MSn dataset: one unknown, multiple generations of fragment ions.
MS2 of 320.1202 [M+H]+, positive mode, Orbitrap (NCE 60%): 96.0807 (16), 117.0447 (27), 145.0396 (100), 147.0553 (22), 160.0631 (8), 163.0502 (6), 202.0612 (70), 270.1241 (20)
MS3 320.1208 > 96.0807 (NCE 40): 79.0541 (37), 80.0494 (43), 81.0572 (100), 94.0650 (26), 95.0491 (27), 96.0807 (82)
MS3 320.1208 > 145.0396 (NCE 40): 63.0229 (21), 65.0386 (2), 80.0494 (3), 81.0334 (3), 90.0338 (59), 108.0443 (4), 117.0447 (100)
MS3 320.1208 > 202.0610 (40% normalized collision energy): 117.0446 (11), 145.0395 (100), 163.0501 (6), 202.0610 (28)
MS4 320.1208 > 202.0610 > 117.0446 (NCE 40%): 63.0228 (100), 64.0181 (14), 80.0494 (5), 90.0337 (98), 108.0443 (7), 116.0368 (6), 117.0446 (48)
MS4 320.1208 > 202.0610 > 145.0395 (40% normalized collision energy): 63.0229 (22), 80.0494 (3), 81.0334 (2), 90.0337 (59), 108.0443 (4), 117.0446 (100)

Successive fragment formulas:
C16H16F2N3O2+ -(C10H6F2N2O2)-> C6H10N+
C16H16F2N3O2+ -(C8H11F2NO)-> C8H5N2O+
C16H16F2N3O2+ -(C6H8F2)-> C10H8N3O2+ -(C3H3NO2)-> C7H5N2+
C16H16F2N3O2+ -(C6H8F2)-> C10H8N3O2+ -(C2H3NO)-> C8H5N2O+
{"formula": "C16H15F2N3O2", "smiles": "n1ccc2cc(C(=O)N3CCC4(CC3)CC4(F)F)[nH]c(=O)c2c1"}
